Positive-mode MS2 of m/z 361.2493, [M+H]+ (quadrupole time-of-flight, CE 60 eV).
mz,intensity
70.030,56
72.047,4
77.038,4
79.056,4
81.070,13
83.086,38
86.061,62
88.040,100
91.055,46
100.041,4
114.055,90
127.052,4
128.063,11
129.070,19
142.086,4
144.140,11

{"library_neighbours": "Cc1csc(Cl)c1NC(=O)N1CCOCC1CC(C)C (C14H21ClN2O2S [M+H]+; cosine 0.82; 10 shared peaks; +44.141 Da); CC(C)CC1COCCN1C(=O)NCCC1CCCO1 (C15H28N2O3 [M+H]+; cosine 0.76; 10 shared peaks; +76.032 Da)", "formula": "C21H32N2O3", "groups": "urea, benzene ring, morpholine", "smiles": "N(CC1(c2ccccc2)CCOCC1)C(=O)N1CCOCC1CC(C)C"}
